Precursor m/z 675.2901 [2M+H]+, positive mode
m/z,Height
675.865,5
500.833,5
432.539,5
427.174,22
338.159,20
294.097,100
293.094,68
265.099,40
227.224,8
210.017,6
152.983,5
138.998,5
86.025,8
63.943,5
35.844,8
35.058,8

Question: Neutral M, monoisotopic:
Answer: 337.1426
Question: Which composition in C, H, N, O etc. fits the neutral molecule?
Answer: C19H19N3O3
Question: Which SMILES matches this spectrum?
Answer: c1(NC(=O)c2cccc(C(=O)N(C)C)c2)ccc2c(c1)NC(=O)CC2
Question: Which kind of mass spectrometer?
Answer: Bruker timsTOF Pro 2
Question: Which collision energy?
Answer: 60 eV
Question: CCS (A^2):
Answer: 197.8
